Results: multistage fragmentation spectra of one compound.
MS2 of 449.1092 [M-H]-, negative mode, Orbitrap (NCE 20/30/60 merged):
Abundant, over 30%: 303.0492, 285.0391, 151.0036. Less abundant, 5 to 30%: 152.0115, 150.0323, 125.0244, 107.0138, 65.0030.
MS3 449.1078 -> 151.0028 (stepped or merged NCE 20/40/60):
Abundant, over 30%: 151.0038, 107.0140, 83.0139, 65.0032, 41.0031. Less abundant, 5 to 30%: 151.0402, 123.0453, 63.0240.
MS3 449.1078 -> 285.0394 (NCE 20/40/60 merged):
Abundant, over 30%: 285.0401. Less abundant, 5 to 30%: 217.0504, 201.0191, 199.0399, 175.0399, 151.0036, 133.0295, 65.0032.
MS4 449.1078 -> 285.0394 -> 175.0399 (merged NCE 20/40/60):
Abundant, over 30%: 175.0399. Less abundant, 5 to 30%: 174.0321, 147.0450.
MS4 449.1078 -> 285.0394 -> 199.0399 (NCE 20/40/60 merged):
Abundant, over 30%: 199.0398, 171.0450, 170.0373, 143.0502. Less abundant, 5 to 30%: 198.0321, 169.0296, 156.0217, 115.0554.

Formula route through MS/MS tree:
C21H21O11- -(C14H18O7)-> C7H3O4-
C21H21O11- -(C6H12O5)-> C15H9O6- -(C5H2O3)-> C10H7O3-
C21H21O11- -(C6H12O5)-> C15H9O6- -(C3H2O3)-> C12H7O3-
1. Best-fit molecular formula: C21H22O11
2. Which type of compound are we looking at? Flavonoids / Flavonoid glycosides
3. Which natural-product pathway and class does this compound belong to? Shikimates and Phenylpropanoids / Flavonoids
4. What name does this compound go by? Astilbin
5. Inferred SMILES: CC1OC(OC2C(=O)c3c(O)cc(O)cc3OC2c2ccc(O)c(O)c2)C(O)C(O)C1O
6. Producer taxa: Smilax glabra, Vitis vinifera, Hypericum perforatum and others
